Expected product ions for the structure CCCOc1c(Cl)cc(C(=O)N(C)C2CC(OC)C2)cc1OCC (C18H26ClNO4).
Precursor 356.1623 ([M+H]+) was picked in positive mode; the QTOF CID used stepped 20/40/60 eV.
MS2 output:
Peak	m/z	intensity %
1	79.0183	4
2	85.0653	2
3	107.0132	9
4	114.9949	6
5	142.9899	20
6	170.9847	74
7	199.0164	100
8	241.0638	100
9	356.1634	14
